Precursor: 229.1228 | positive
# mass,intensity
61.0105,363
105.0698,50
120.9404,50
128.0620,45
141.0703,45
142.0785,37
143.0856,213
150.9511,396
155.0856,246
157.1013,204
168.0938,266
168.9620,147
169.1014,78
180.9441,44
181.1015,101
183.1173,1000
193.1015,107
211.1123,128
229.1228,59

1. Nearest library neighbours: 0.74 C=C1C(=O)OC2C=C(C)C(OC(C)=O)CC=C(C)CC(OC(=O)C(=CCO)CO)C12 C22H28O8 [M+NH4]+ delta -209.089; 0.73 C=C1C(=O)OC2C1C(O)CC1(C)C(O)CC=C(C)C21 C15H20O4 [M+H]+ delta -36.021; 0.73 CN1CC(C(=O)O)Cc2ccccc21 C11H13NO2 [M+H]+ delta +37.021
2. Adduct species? [M+H-2H2O]+
3. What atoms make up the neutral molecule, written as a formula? C15H20O4
4. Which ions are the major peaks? 183.1173 C14H15+, 168.0938 C13H12+, 157.1013 C12H13+, 155.0856 C12H11+, 143.0856 C11H11+
5. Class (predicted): Prenol lipids / Diterpenoids
6. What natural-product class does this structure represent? Terpenoids / Sesquiterpenoids / Elemane sesquiterpenoids
7. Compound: Dehydromelitensin
8. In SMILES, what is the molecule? C=CC1(C)CC(O)C2C(=C)C(=O)OC2C1C(=C)CO
9. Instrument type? Orbitrap ID-X
10. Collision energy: NCE 30
